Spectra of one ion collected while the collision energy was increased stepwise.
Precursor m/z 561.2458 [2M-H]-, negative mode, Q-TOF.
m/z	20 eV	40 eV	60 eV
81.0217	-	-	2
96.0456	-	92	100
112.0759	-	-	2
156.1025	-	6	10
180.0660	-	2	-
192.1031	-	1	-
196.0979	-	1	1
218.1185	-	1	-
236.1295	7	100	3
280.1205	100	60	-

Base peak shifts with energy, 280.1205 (C14H18NO5-) first, then 96.0456 (C5H6NO-) at the top of the ramp.
Peak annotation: 280.1205 C14H18NO5-; 236.1295 C13H18NO3-; 96.0456 C5H6NO-
Give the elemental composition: C14H19NO5
Assigned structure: CC1CCC(CCC(=O)NCc2ccc(C(=O)O)o2)O1
Best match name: 5-{[3-(5-methyloxolan-2-yl)propanamido]methyl}furan-2-carboxylic acid
